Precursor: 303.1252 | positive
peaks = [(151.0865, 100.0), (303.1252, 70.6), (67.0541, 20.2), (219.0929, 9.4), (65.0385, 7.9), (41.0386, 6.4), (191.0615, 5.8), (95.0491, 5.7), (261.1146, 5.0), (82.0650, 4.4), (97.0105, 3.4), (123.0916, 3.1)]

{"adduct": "[M+H]+", "candidate_formulas": "C15H15FN4O2 (+0.1 ppm), C8H23N4O4PS (+0.5 ppm), C14H19FO6 (+4.5 ppm); 19 CHNOPSFCl formulas within 5 ppm", "formula": "C15H15FN4O2", "precursor_ion": "C15H16FN4O2+", "groups": "benzene ring, piperidine, aryl fluoride", "smiles": "Cc1nnc(C2CCCN(c3nc4ccc(F)cc4o3)C2)o1", "instrument": "Orbitrap ID-X, MSn scans merged into one pseudo-MS2", "collision_energy": "NCE 20/40/45/60 merged"}
